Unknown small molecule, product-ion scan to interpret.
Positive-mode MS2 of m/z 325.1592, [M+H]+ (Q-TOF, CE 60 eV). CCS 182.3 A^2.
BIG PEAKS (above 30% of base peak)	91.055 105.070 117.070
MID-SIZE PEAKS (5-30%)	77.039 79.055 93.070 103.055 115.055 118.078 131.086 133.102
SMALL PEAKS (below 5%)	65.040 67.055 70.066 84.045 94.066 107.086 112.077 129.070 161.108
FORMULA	C16H24N2O3S
SMILES	N(C1CCNC(=O)CC1)S(=O)(=O)c1ccc(C(C)(C)C)cc1
